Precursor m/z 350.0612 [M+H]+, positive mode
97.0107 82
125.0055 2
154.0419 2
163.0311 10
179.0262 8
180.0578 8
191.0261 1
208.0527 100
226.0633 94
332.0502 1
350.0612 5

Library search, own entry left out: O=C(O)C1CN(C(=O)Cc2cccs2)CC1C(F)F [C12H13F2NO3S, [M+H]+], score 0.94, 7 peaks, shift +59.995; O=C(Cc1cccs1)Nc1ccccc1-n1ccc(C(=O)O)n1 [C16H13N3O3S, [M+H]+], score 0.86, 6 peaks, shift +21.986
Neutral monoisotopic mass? 349.0539
Identify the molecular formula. C17H16ClNO3S
Which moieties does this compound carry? carboxylic acid; amide; benzene ring; pyrrolidine; thiophene; aryl chloride
Any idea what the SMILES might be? O=C(O)C1CN(C(=O)Cc2ccsc2)CC1c1ccc(Cl)cc1
Instrument: Orbitrap ID-X
CE: 30% (normalized)
